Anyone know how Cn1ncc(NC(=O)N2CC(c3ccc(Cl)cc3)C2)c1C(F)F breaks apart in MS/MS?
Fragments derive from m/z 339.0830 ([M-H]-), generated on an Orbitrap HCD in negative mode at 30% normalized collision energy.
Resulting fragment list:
41.9981(388) [CNO-]
81.0452(117) [C4H5N2-]
125.0157(45)
134.0354(46) [C6H4N3O-]
149.0462(65) [C6H5N4O-]
160.0383(46) [C7H4N4O-]
161.0462(300) [C7H5N4O-]
201.0222(66)
201.0586(999)
216.0453(53)
244.0639(92)
256.0516(56)
271.0750(584) [C14H12ClN4-]
339.0824(80) [C15H14ClF2N4O-]
